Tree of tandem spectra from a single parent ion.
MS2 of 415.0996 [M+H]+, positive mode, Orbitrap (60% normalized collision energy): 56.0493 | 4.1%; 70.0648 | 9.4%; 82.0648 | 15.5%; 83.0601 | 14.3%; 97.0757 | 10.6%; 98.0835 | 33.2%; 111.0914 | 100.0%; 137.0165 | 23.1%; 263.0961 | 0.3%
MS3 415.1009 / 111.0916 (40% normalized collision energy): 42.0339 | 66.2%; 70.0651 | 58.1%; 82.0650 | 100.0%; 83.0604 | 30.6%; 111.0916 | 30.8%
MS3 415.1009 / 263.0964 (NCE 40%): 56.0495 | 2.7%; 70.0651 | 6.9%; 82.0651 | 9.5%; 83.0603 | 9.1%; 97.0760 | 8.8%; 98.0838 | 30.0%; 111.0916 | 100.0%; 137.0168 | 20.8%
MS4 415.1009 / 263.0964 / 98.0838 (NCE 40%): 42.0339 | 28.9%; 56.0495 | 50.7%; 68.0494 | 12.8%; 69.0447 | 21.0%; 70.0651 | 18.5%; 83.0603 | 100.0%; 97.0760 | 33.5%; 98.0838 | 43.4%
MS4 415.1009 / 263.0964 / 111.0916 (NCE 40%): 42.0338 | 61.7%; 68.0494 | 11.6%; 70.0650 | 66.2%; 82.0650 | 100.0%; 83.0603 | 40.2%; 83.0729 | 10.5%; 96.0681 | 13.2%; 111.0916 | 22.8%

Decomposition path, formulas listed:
C18H19N6O2S2+, minus C12H8N4O2S2 gives C6H11N2+
C18H19N6O2S2+, minus C6H4N2OS gives C12H15N4OS+, minus C7H5N2OS gives C5H10N2+
C18H19N6O2S2+, minus C6H4N2OS gives C12H15N4OS+, minus C6H4N2OS gives C6H11N2+
{"formula": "C18H18N6O2S2", "smiles": "c1(-c2ccsc2)noc(CN2CCN(Cc3nc(-c4ccsc4)no3)CC2)n1"}
